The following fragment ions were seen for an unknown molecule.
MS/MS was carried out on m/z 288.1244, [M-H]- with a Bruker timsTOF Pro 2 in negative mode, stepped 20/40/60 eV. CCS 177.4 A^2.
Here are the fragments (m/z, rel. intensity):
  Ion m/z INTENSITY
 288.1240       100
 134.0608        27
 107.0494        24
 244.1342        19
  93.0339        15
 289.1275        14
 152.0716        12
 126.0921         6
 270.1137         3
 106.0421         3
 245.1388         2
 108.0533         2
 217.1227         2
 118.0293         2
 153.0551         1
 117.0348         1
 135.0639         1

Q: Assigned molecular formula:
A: C16H19NO4
Q: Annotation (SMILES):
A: O=C(O)C1CCCC(C(=O)NC2COc3ccccc32)C1
Q: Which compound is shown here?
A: 3-[(2,3-dihydro-1-benzofuran-3-yl)carbamoyl]cyclohexane-1-carboxylic acid
